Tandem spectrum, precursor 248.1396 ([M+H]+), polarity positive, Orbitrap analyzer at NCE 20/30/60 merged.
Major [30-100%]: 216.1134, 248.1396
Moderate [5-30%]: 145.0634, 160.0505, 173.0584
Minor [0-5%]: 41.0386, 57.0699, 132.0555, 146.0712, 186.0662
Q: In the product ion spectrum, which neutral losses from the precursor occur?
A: CH4O (methanol) to 216.1134
Q: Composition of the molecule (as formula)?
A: C13H17N3O2
Q: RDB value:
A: 7
Q: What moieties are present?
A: methoxy, carbamate, benzene ring, imidazole
Q: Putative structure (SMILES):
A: CCCCc1ccc2nc(NC(=O)OC)[nH]c2c1
Q: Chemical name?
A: Parbendazole
